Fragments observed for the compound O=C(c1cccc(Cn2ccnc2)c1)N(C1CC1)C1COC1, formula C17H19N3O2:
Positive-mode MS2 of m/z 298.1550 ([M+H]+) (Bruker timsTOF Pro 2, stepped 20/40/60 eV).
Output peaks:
91.055 201 C7H7+
115.055 116
116.062 110
117.070 46
127.055 46
128.063 106
129.070 126
131.085 276
185.072 60 C11H9N2O+
190.087 50 C11H12NO2+
230.118 133 C14H16NO2+
298.156 999 C17H20N3O2+
